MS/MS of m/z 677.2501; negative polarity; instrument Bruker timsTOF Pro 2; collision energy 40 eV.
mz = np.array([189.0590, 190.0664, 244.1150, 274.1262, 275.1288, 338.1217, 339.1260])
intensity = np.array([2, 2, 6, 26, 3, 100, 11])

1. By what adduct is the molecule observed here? [2M-H]-
2. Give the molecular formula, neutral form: C17H19F2NO4
3. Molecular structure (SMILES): C1(N(CC(=O)O)C(=O)C2CC2c2c(F)cccc2F)CCOCC1
